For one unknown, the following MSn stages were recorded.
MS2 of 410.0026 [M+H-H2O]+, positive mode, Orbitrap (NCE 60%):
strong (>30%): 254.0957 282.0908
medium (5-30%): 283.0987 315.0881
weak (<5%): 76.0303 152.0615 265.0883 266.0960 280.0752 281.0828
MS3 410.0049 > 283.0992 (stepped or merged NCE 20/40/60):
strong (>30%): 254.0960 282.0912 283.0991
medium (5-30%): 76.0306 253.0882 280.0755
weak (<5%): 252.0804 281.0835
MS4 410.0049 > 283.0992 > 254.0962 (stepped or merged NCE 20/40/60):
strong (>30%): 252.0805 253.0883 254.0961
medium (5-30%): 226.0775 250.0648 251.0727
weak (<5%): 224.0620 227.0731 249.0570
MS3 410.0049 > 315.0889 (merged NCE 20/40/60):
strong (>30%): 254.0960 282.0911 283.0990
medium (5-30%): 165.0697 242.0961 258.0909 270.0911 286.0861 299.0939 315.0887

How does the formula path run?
C20H13INO+ -(I)-> C20H13NO+ -(CHO)-> C19H12N+
Question: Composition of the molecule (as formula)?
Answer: C20H14INO2
Question: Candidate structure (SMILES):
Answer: O=C1c2ccccc2C(O)(c2ccccc2)N1c1ccc(I)cc1
